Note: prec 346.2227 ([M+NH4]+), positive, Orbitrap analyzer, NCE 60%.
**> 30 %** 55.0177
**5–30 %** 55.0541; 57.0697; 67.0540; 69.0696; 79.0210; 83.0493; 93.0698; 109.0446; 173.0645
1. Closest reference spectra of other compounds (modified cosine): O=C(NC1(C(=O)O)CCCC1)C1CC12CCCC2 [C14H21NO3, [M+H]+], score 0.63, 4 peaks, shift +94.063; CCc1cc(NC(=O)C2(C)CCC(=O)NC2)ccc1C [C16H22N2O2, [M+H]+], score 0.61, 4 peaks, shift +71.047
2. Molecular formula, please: C17H28O6
3. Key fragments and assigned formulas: 93.0698 C7H9+, 83.0493 C5H7O+, 69.0696 C5H9+, 67.0540 C5H7+, 57.0697 C4H9+, 55.0541 C4H7+, 55.0177 C3H3O+
